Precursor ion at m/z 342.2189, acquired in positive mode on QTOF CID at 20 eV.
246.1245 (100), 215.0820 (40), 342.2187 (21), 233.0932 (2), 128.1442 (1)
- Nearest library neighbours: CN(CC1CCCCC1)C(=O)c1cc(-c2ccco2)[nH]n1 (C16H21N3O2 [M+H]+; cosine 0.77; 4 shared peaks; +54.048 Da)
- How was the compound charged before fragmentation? [M+H]+
- If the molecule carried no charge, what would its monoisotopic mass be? 341.2103
- From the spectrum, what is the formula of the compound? C20H27N3O2
- Determine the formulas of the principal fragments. 246.1245 C13H16N3O2+; 215.0820 C12H11N2O2+
- What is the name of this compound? N-cycloheptyl-2-(3-methoxyphenyl)-N,5-dimethyl-1H-imidazole-4-carboxamide
- Annotation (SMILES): COc1cccc(-c2nc(C(=O)N(C)C3CCCCCC3)c(C)[nH]2)c1
